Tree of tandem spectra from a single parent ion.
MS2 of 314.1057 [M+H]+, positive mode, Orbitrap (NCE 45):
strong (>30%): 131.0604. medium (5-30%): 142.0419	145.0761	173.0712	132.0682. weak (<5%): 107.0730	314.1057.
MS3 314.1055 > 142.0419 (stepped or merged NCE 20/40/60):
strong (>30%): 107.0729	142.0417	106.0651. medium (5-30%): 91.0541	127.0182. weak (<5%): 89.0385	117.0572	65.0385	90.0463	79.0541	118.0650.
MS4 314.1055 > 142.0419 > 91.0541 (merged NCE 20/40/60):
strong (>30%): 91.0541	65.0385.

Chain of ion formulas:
C17H17ClN3O+ -(C10H8N2O)-> C7H9ClN+ -(ClH2N)-> C7H7+
formula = C17H16ClN3O
smiles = C(=O)(CCc1ccc2nc[nH]c2c1)Nc1ccc(C)c(Cl)c1
name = 3-(1H-1,3-BENZODIAZOL-5-YL)-N-(3-CHLORO-4-METHYLPHENYL)PROPANAMIDE
